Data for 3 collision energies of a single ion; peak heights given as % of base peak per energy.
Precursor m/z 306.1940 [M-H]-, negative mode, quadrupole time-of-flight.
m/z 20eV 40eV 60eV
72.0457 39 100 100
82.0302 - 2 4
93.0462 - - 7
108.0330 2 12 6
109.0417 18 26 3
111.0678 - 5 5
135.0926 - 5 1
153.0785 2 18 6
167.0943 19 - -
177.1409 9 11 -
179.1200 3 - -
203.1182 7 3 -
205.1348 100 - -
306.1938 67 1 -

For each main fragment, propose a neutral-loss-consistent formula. 167.0943 C7H11N4O-, 153.0785 C6H9N4O-, 109.0417 C5H5N2O-, 72.0457 C3H6NO-
Based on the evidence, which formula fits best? C15H25N5O2
Annotated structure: CC(=O)N(C)Cc1cn(CC(=O)NC2CCC(C)CC2)nn1
